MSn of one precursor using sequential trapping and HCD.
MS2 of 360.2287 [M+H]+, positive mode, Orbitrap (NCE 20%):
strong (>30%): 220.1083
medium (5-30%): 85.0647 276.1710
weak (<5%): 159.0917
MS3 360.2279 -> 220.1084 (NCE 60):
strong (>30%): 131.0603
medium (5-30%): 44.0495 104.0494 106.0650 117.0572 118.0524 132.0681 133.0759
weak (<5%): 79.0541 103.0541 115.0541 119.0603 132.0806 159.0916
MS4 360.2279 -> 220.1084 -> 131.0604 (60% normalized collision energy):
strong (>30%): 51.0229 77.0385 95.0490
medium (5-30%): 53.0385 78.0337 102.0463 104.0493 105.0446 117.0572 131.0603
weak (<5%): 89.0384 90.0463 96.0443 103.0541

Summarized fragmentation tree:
C20H30N3O3+ -(C9H16O)-> C11H14N3O2+ -(C3H7NO2)-> C8H7N2+
Which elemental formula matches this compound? C20H29N3O3. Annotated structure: CC(Cc1cccc2c1cnn2C1CCCCO1)NC(=O)OC(C)(C)C.
